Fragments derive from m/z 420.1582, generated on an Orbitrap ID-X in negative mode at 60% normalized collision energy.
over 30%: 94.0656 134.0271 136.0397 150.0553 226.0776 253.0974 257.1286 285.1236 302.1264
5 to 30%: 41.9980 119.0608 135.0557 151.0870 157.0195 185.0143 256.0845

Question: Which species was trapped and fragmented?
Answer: [M-H]-
Question: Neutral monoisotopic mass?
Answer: 421.1671
Question: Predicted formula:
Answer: C20H27N3O5S
Question: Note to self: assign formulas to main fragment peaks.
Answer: 285.1236 C16H17N2O3-, 257.1286 C15H17N2O2-, 253.0974 C15H13N2O2-, 226.0776 C10H14N2O2S-, 150.0553 C8H8NO2-, 135.0557 C7H7N2O-, 134.0271 C4H8NO2S-, 94.0656 C6H8N-
Question: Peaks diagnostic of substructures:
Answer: 41.9980 = cyanate
Question: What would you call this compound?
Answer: N-[(2,5-DIMETHOXYPHENYL)METHYL]-3,5-DIMETHYL-4-(PYRROLIDINE-1-SULFONYL)-1H-PYRROLE-2-CARBOXAMIDE
Question: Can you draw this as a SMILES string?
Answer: COc1ccc(OC)c(CNC(=O)c2[nH]c(C)c(S(=O)(=O)N3CCCC3)c2C)c1
